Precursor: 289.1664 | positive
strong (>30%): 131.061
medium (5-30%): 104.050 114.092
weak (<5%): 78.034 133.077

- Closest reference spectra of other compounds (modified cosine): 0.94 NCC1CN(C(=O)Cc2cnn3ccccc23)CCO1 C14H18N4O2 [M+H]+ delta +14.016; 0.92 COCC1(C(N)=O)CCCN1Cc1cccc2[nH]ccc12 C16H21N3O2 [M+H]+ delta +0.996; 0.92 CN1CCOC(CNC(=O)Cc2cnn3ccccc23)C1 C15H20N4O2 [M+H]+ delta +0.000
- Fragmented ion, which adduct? [M+H]+
- Formula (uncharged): C15H20N4O2
- Annotated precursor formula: C15H21N4O2+
- Calculate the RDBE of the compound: 8
- Identify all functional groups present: amide, tertiary amine, pyridine, morpholine, pyrazole
- Proposed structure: c1cccc2c(CNC(=O)C3CN(CC)CCO3)cnn12
- Instrument: Bruker timsTOF Pro 2
- CE: 40 eV
- Collision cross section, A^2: 173.3
